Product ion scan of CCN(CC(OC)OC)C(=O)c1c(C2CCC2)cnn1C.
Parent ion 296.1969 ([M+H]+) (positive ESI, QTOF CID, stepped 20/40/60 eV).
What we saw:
30-100%	161.108 178.098 210.124 264.171 296.197
5-30%	92.050 100.040 106.066 116.071 118.053 123.056 128.071 133.076 135.056 135.092 150.067 163.087 232.145 236.140
